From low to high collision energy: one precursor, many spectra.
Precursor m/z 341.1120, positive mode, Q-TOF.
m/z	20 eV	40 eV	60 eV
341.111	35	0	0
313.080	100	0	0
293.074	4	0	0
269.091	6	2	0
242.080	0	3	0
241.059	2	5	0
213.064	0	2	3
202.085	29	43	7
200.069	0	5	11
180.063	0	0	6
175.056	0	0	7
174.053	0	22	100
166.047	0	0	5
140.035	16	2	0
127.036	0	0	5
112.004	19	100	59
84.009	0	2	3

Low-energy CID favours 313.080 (C14H12F3N2O3+), whereas high-energy CID favours 174.053 (C8H7F3N+).
{"adduct": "[M+H]+", "fragments": "313.080 C14H12F3N2O3+; 202.085 C10H11F3N+; 200.069 C10H9F3N+; 174.053 C8H7F3N+; 140.035 C6H6NO3+; 112.004 C4H2NO3+", "formula": "C16H15F3N2O3", "smiles": "CCOc1nc(C(=O)N2CCCc3c2cccc3C(F)(F)F)co1"}
